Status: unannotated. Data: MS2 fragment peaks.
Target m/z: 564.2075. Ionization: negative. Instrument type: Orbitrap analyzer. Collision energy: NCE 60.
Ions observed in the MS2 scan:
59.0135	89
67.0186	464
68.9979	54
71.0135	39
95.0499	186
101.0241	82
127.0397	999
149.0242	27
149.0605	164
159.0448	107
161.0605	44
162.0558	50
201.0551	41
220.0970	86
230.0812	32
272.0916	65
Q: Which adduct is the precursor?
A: [M-H]-
Q: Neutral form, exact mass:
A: 565.2159
Q: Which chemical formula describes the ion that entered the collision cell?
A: C27H34NO12-
Q: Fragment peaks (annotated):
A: 127.0397 C6H7O3-; 95.0499 C6H7O-; 67.0186 C4H3O-
Q: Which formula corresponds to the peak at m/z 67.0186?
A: C4H3O-
Q: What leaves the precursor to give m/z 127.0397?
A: C21H27NO9
Q: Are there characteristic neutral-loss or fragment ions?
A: 59.0135 = acetate or sugar cross-ring ion
Q: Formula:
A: C27H35NO12
Q: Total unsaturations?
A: 11
Q: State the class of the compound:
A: Lipids and lipid-like molecules > Prenol lipids > Terpene glycosides
Q: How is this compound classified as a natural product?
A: Alkaloids; Tyrosine alkaloids
Q: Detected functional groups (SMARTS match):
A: ester, amide, phenol, alcohol, methoxy, glycoside, benzene ring
Q: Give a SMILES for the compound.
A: C=CC1C(OC2OC(CO)C(O)C(O)C2O)OC=C(C(=O)OC)C1CC1c2cc(O)c(O)cc2CCN1C(C)=O
Q: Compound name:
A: Ipecoside
Q: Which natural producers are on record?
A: Carapichea ipecacuanha, Psychotria borucana
